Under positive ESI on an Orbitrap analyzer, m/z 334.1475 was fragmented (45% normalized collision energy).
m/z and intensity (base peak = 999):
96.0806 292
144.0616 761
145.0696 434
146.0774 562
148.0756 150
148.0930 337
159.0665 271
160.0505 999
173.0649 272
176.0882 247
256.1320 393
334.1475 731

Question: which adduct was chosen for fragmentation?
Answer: [M+H]+
Question: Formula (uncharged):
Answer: C16H17F2N5O
Question: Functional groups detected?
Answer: tertiary amine, pyridine, piperidine, imidazole
Question: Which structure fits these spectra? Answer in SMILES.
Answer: FC(F)CN1CCC(c2nc(-c3ccn4cncc4c3)no2)CC1
